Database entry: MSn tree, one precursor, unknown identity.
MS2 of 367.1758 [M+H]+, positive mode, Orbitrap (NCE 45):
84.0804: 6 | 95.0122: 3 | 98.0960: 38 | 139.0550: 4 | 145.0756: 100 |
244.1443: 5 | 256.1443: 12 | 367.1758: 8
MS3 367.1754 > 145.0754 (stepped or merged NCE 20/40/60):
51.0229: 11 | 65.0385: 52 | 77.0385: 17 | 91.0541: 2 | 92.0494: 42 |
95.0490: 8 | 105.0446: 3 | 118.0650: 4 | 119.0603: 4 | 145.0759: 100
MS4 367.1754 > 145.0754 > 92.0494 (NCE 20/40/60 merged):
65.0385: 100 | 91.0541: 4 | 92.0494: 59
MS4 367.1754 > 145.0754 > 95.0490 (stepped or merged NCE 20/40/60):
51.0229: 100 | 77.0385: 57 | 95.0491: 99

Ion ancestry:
C20H23N4O3+ -(C11H14N2O3)-> C9H9N2+ -(C3H3N)-> C6H6N+
{"formula": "C20H22N4O3", "smiles": "C1CCCCN1C(=O)Cn1c(CNC(=O)c2ccco2)nc2ccccc21"}
